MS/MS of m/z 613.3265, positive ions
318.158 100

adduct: [2M+Na]+
formula: C18H21N3O
fragments: 318.158 C18H21N3NaO+
rdbe: 10
instrument: Bruker timsTOF Pro 2
collision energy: 60 eV
ccs: 240.5
